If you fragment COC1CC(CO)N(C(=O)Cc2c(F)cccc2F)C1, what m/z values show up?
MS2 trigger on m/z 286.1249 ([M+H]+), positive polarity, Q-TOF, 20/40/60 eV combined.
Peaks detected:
mz <- c(127.036, 268.115, 286.126, 132.103, 114.092, 82.066, 100.076, 101.020, 107.030, 80.050, 236.088)
intensity <- c(100, 61, 54, 36, 33, 16, 12, 5, 4, 3, 2)
ann <- c("C7H5F2+", "C14H16F2NO2+", "C14H18F2NO3+", "C6H14NO2+", "C6H12NO+", "C5H8N+", "C5H10NO+", NA, NA, "C5H6N+", "C13H12F2NO+")
